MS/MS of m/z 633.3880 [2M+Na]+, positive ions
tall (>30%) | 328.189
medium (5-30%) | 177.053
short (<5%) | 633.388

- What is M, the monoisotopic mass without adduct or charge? 305.1991
- What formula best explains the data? C18H27NO3
- Label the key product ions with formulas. 328.189 C18H27NNaO3+, 177.053 C8H10NaO3+
- Putative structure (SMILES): O=C(O)CC1(CC(=O)N2CCCC3(CC=CCC3)C2)CCC1
- Instrument: Bruker timsTOF Pro 2
- CE: 20/40/60 eV combined
- Collision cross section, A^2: 250.8
